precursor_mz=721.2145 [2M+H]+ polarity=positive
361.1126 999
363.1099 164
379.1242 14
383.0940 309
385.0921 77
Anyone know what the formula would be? C19H18ClFN2O2
Instrument: Bruker timsTOF Pro 2
CE: 20 eV
Collision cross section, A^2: 254.1
